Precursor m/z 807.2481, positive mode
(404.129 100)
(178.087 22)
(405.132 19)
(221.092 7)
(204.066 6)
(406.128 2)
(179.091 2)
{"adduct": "[2M+H]+", "formula": "C19H21N3O5S", "fragments": "221.092 C11H13N2O3+; 204.066 C11H10NO3+; 178.087 C10H12NO2+", "smiles": "COc1cc(OC)c2[nH]c(C(=O)NC(C)c3cccc(S(N)(=O)=O)c3)cc2c1", "instrument": "Bruker timsTOF Pro 2", "collision_energy": "40 eV", "ccs": "273.5"}
